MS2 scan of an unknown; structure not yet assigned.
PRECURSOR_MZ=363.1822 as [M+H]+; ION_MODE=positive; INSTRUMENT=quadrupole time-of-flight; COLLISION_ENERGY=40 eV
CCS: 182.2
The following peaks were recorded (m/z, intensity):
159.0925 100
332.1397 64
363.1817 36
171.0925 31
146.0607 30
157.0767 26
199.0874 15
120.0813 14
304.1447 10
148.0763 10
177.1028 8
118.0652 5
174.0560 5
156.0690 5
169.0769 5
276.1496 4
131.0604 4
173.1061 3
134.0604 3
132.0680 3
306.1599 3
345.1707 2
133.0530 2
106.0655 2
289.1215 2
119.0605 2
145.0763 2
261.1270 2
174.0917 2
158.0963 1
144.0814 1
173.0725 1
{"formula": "C21H22N4O2", "smiles": "CNC(=O)c1cccc(NC(=O)Cn2c(C3CC3)nc3ccccc32)c1C"}
